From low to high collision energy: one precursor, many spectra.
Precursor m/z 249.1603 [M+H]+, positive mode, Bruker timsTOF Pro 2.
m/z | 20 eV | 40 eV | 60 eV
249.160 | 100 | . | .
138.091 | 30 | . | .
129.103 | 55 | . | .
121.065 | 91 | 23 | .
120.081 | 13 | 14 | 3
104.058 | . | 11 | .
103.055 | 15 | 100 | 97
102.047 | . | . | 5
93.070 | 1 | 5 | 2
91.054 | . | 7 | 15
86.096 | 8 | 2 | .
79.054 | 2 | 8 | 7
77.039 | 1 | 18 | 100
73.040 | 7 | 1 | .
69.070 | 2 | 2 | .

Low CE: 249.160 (C14H21N2O2+) most intense. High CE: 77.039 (C6H5+) most intense.
Fragments	138.091 C8H12NO+, 129.103 C6H13N2O+, 121.065 C8H9O+, 120.081 C8H10N+, 103.055 C8H7+, 91.054 C7H7+, 77.039 C6H5+
Formula	C14H20N2O2
Smiles	O=C(NCCC1CC1)NC(CO)c1ccccc1
